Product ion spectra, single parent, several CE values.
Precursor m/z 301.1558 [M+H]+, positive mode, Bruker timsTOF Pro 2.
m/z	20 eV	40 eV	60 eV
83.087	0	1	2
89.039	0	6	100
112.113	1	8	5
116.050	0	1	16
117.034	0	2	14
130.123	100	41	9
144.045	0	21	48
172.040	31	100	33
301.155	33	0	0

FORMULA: C17H20N2O3
SMILES: CC1CCN(C(=O)c2c[nH]c(=O)c3ccccc23)CC1CO
